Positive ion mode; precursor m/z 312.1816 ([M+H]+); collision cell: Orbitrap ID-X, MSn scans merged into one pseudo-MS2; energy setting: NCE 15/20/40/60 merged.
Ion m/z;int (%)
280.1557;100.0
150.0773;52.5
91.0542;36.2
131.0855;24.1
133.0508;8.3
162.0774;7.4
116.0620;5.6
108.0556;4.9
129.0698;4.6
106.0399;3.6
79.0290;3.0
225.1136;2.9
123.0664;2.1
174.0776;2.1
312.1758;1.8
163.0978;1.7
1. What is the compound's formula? C17H21N5O
2. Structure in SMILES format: CCC(CNc1ncnc2c1ncn2C)(OC)c1ccccc1
